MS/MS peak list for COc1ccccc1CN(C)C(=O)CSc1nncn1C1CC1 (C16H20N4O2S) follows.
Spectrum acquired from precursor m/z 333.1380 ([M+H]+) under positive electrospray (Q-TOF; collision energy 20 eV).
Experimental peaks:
182.0390 100 C7H8N3OS+
121.0652 60 C8H9O+
333.1383 26 C16H21N4O2S+
152.1071 7 C9H14NO+
184.0358 5
91.0543 5 C7H7+
